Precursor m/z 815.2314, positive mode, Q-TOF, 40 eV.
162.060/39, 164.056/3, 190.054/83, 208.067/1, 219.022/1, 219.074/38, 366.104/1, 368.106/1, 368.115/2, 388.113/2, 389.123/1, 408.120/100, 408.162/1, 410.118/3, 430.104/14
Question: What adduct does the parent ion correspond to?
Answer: [2M+H]+
Question: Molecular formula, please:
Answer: C16H20F3N3O4S
Question: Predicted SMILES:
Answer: CC(=O)Nc1ccc(NC(=O)C2CCCN(S(C)(=O)=O)C2)c(C(F)(F)F)c1
